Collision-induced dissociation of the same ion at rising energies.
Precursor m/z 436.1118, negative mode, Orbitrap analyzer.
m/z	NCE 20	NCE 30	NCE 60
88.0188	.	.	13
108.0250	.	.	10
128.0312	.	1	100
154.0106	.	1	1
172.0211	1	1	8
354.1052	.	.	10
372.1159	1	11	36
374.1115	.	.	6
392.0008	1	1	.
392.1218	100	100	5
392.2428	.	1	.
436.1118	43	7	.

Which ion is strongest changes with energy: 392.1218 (C21H21ClF2NO2-) at the low end, 128.0312 (C6H4F2N-) at the high end.
adduct	[M-H]-
fragments	392.1218 C21H21ClF2NO2-; 372.1159 C21H20ClFNO2-; 128.0312 C6H4F2N-; 108.0250 C6H3FN-
formula	C22H22ClF2NO4
smiles	CC1(C)CCC(C)(C)c2c1cc(C(=O)Nc1cc(F)c(C(=O)O)c(F)c1)c(O)c2Cl
